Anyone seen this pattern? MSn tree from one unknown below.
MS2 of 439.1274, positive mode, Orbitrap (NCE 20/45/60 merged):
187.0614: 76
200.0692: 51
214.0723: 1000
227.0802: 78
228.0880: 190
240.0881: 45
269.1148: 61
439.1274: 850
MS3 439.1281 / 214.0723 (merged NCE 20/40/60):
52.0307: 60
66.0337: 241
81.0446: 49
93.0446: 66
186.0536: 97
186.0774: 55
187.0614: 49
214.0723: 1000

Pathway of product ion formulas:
C21H20ClN6O3+, minus C11H12ClNO2 gives C10H8N5O+
Q: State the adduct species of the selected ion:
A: [M+H]+
Q: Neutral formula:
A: C21H19ClN6O3
Q: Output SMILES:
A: O=C(COc1ccc(Cl)cc1)N1CCN(c2ccc3nnc(-c4ccco4)n3n2)CC1
